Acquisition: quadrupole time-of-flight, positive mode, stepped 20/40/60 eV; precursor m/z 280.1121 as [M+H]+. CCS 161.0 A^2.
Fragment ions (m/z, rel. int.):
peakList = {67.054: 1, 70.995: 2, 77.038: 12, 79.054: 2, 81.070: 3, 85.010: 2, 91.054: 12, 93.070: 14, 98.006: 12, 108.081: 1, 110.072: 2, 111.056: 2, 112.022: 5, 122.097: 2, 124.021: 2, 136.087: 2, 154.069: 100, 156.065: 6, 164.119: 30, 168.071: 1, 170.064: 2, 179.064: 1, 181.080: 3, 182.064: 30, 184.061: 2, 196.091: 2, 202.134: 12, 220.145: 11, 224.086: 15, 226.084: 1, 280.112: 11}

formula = C13H17N3O2S
precursor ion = C13H18N3O2S+
name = 3-[(5-ethyl-1,2,4-oxadiazol-3-yl)methyl]-2H,3H,4H,5H,6H,7H,8H-cyclohepta[d][1,3]thiazol-2-one
smiles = CCc1nc(Cn2c3c(sc2=O)CCCCC3)no1
